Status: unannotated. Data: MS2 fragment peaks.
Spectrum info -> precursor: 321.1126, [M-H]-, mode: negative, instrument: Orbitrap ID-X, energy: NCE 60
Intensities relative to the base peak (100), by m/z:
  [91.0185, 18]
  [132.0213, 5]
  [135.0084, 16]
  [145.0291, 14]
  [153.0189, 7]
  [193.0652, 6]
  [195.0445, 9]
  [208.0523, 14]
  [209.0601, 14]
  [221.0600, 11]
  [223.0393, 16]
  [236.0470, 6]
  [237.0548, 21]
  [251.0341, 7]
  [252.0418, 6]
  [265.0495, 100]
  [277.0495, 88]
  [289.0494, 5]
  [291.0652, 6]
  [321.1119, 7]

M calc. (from [M-H]-): 321.1126 + 1.0073 = 322.1199 Da
Formula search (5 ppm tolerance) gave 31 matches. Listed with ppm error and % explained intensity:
C10H16F2N6O4 -0.7 ppm, 88%
C12H19F5O4 -1.5 ppm, 82%
C20H18O4 -2.0 ppm, 99%
C11H20FN4O4P -2.3 ppm, 93%
C12H20ClFN4O3 -2.9 ppm, 83%
Record: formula C20H18O4; mass accuracy -2.0 ppm; RDBE 12; chosen by fragment support.
My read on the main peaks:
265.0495 C16H9O4-, loss of butene (C4H8)
251.0341 C15H7O4-, loss of C5H10
237.0548 C15H9O3-, loss of C5H8O
223.0393 C14H7O3-, loss of C6H10O
221.0600 C15H9O2-, loss of C5H8O2
209.0601 C14H9O2-, loss of C6H8O2
208.0523 C14H8O2-, loss of C6H9O2
145.0291 C9H5O2-, loss of C11H12O2
91.0185 C6H3O-, loss of C14H14O3
Assign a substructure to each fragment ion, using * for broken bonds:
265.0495 *Cc1cc(-c2coc3cc(O)ccc3c2=O)ccc1O
251.0341 *c1cc(-c2coc3cc(O)ccc3c2=O)ccc1O
145.0291 *c1ccc2c(=O)c(*)coc2c1
91.0185 *c1ccc(O)c(*)c1
Answer: Neobavaisoflavone; C20H18O4; CC(C)=CCc1cc(-c2coc3cc(O)ccc3c2=O)ccc1O
Biosynthetic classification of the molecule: Shikimates and Phenylpropanoids / Isoflavonoids / Isoflavones
